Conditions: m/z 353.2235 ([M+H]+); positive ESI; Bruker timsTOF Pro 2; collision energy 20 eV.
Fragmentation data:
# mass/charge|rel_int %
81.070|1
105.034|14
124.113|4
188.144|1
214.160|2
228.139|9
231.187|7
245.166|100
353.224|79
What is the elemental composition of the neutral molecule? C22H28N2O2. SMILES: C#CCCCCC(=O)NC1(C2CCN(C(=O)c3ccccc3)CC2)CC1.
